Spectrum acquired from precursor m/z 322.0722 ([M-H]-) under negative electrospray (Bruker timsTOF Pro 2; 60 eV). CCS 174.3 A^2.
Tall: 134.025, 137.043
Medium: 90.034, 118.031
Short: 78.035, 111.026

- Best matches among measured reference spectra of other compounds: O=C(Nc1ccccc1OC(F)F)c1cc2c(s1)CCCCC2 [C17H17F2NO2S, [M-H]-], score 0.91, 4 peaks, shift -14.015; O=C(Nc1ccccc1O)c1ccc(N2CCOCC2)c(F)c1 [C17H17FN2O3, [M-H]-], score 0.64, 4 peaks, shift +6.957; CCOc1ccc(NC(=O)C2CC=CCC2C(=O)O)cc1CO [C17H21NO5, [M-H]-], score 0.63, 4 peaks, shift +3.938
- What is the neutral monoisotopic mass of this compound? 323.0792
- State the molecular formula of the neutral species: C16H15F2NO2S
- Major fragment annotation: 137.043 C8H9S-, 134.025 C7H4NO2-, 90.034 C6H4N-
- Output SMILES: O=C(Nc1ccccc1OC(F)F)c1cc2c(s1)CCCC2
- Name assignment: N-[2-(difluoromethoxy)phenyl]-4,5,6,7-tetrahydro-1-benzothiophene-2-carboxamide
